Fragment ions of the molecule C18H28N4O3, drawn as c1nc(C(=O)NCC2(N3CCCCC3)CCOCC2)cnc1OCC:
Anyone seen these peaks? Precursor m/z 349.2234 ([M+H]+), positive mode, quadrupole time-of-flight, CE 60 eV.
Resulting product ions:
77.039:5[C6H5+] 79.029:4[C4H3N2+] 79.055:6[C6H7+] 86.097:79[C5H12N+] 95.024:96[C4H3N2O+] 95.061:3[C5H7N2+] 96.081:3[C6H10N+] 97.065:31[C6H9O+] 113.035:3 123.019:63[C5H3N2O2+] 123.056:100[C6H7N2O+] 151.051:56[C7H7N2O2+]
Ion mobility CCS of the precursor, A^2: 186.9
